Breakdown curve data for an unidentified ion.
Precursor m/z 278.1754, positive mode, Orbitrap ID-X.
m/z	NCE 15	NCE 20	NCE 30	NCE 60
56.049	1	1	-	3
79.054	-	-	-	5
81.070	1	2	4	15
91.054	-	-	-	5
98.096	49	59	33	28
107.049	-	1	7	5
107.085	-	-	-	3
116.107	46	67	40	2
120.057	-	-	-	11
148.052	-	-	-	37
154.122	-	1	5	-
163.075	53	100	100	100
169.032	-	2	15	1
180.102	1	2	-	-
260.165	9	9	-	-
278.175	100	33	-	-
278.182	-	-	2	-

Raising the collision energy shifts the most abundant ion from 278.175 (C16H24NO3+) to 163.075 (C10H11O2+).
Which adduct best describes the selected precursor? [M+H]+
Empirical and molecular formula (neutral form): C16H23NO3
What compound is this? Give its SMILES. CC(C)c1ccc(C(=O)NC2CCCCC2O)c(O)c1
